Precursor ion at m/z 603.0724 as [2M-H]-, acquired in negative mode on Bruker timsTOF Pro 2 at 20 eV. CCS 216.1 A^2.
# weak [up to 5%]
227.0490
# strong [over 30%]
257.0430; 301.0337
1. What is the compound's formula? C11H14N2O4S2
2. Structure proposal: O=C(O)CSc1ccc(S(=O)(=O)N2CCCC2)cn1
